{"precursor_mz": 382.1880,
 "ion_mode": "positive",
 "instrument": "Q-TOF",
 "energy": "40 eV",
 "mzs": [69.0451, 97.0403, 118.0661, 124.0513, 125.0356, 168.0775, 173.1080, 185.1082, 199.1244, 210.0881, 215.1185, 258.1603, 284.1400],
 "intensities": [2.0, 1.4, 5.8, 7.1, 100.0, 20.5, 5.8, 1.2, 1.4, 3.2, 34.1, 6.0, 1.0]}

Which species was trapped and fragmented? [M+H]+. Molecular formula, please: C20H23N5O3. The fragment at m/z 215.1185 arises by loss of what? C7H9N3O2. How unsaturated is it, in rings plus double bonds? 12. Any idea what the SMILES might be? Cc1nn(-c2ccccc2)c(C)c1C1COCCN1C(=O)c1cn(C)c(=O)[nH]1.
